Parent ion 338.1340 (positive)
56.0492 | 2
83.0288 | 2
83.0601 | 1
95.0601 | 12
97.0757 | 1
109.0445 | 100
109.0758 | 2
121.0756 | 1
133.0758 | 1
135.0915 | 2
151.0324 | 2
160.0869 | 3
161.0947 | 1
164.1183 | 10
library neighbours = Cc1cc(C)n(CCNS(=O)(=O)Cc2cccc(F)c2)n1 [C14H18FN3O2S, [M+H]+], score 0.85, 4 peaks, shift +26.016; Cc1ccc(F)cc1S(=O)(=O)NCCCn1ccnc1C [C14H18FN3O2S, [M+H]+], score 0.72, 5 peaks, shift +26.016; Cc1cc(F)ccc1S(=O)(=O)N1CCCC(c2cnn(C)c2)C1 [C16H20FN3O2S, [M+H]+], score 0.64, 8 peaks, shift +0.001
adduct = [M+H]+
formula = C16H20FN3O2S
fragments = 164.1183 C9H14N3+; 109.0445 C7H6F+; 95.0601 C5H7N2+
diagnostic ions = 109.0445 = fluorobenzyl
smiles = Cn1ccc(C2CCCN(S(=O)(=O)Cc3ccccc3F)C2)n1
instrument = Orbitrap ID-X
collision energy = NCE 60%
